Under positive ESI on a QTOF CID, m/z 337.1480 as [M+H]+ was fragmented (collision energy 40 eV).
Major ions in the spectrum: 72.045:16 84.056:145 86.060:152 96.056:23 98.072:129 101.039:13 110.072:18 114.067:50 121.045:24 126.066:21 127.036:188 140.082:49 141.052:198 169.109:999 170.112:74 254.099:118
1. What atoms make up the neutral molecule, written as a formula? C16H18F2N4O2
2. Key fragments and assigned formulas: 169.109 C7H13N4O+, 141.052 C8H7F2+, 127.036 C7H5F2+, 86.060 C4H8NO+, 84.056 C3H6N3+
3. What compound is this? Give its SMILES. Cn1cnnc1C1CN(C(=O)CCc2ccc(F)cc2F)CCO1
4. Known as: 3-(2,4-difluorophenyl)-1-[2-(4-methyl-4H-1,2,4-triazol-3-yl)morpholin-4-yl]propan-1-one
